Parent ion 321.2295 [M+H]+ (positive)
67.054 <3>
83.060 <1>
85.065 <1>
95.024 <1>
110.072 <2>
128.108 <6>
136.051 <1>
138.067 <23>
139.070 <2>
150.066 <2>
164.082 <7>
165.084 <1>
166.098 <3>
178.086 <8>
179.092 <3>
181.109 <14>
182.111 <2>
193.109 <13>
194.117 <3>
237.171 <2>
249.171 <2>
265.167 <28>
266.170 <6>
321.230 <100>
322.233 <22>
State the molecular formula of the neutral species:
C17H28N4O2
What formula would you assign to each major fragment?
265.167 C13H21N4O2+; 193.109 C9H13N4O+; 181.109 C8H13N4O+; 164.082 C8H10N3O+; 138.067 C6H8N3O+
Functional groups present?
tertiary amine, piperazine
Structure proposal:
CC(C)COc1cncc(N2CCN(C3CCOCC3)CC2)n1
Which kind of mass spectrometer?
Bruker timsTOF Pro 2
CE:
20/40/60 eV combined
Collision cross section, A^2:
182.0
